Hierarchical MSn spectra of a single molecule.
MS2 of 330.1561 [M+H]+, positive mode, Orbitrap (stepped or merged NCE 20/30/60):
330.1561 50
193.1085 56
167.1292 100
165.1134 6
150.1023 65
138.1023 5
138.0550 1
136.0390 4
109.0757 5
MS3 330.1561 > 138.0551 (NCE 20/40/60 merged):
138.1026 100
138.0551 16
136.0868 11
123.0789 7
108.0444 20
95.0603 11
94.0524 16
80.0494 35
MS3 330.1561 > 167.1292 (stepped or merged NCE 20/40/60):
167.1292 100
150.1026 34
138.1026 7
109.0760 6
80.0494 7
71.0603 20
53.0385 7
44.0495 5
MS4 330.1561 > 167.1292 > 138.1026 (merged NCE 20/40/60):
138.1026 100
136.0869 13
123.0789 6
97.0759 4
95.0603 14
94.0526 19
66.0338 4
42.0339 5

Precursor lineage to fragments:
C16H20N5O3+ -(C9H12N4O)-> C7H8NO2+
C16H20N5O3+ -(C8H5NO3)-> C8H15N4+ -(CH3N)-> C7H12N3+
Which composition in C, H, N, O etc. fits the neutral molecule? C16H19N5O3
Putative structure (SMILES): n1c(CNC(=O)Nc2ccc3c(c2)OCO3)cc(C)nc1N(C)C
